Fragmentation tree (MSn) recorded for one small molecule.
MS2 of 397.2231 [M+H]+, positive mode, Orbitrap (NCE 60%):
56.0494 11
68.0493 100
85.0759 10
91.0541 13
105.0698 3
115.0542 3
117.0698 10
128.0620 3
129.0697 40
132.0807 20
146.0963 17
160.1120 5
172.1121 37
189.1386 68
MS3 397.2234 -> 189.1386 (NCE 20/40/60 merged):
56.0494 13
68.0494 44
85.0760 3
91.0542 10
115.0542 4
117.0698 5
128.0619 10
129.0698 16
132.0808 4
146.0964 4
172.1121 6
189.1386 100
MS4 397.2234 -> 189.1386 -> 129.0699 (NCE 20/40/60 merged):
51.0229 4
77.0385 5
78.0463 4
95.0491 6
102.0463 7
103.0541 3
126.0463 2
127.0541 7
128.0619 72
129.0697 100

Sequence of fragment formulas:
C22H29N4O3+ -(C10H12N2O3)-> C12H17N2+ -(C2H8N2)-> C10H9+
Formula	C22H28N4O3
Smiles	CC(C(=O)N1CCN(C(=O)c2ccco2)CC1)N1CC(N)C(c2ccccc2)C1
